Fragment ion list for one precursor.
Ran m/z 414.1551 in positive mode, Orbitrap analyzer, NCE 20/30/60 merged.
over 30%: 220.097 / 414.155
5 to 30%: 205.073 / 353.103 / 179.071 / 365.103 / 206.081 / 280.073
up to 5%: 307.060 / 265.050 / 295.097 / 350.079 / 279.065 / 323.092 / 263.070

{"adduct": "[M+H]+", "formula": "C22H23NO7", "smiles": "COc1ccc2c(c1OC)C(=O)OC2C1c2c(cc3c(c2OC)OCO3)CCN1C", "name": "Gnoscopine"}
